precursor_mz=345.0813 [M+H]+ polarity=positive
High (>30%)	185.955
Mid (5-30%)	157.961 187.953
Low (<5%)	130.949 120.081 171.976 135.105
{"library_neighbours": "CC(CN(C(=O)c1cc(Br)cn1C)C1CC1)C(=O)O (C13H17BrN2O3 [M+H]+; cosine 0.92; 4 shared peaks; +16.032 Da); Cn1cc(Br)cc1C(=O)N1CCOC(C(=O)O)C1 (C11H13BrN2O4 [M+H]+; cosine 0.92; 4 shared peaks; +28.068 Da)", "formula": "C14H21BrN2O3", "precursor_ion": "C14H22BrN2O3+", "fragments": "185.955 C6H5BrNO+, 157.961 C5H5BrN+", "smiles": "COCC1CN(C(=O)c2cc(Br)cn2C)CC(C)(C)O1", "instrument": "Bruker timsTOF Pro 2", "collision_energy": "40 eV", "ccs": "169.0"}
